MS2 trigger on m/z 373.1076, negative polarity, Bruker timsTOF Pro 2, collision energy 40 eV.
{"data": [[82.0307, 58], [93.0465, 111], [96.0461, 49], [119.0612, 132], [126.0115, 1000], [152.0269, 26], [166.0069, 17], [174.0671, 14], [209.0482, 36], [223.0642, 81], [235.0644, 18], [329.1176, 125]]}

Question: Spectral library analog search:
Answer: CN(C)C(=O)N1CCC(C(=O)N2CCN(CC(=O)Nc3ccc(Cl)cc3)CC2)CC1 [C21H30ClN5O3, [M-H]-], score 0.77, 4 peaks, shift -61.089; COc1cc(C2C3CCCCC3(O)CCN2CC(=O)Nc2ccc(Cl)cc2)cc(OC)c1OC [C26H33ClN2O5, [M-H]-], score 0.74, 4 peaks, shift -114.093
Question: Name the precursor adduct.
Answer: [M-H]-
Question: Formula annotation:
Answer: C18H19ClN4O3
Question: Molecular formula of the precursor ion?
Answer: C18H18ClN4O3-
Question: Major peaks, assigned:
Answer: 329.1176 C17H18ClN4O-; 223.0642 C11H12ClN2O-; 209.0482 C10H10ClN2O-; 126.0115 C6H5ClN-; 119.0612 C7H7N2-; 96.0461 C5H6NO-; 93.0465 C5H5N2-; 82.0307 C4H4NO-
Question: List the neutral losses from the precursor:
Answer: CO2 (carbon dioxide) to 329.1176
Question: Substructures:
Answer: carboxylic acid; amide; tertiary amine; benzene ring; pyridine; piperazine; aryl chloride
Question: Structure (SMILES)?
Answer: O=C(CN1CCN(c2cccc(C(=O)O)n2)CC1)Nc1ccc(Cl)cc1
